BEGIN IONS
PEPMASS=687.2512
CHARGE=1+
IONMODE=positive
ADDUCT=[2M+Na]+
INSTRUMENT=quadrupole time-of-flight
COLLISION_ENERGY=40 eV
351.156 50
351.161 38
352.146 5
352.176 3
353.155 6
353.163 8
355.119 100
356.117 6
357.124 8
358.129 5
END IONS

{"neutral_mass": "332.1307", "formula": "C16H20N4O2S", "rdbe": "9"}
